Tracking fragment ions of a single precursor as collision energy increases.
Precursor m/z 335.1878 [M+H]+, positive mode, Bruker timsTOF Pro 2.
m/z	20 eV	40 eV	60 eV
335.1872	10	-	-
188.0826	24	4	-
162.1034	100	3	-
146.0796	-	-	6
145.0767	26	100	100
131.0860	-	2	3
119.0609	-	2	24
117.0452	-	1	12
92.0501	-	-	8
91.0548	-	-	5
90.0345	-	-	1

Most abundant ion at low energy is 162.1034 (C9H12N3+); at high energy it is 145.0767 (C9H9N2+).
fragments: 188.0826 C10H10N3O+, 162.1034 C9H12N3+, 145.0767 C9H9N2+, 119.0609 C7H7N2+, 117.0452 C7H5N2+
formula: C20H22N4O
smiles: Cc1cccc2nc(CNC(=O)NC3CCc4ccccc4C3)cn12
